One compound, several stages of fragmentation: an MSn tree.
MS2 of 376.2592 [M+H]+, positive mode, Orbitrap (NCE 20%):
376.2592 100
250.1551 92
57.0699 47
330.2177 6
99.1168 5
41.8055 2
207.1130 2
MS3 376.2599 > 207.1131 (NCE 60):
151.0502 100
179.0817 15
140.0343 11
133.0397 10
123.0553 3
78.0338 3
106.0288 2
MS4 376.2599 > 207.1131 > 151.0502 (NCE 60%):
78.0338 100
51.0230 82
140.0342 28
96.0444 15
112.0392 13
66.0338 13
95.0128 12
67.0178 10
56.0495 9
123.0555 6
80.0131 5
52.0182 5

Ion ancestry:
C21H34N3O3+ -(C10H19NO)-> C11H15N2O2+ -(C4H8)-> C7H7N2O2+
Formula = C21H33N3O3
Smiles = C1CCN(c2ccc(C(=O)OCC)cn2)CCN1C(=O)C(C)C(CC)CC
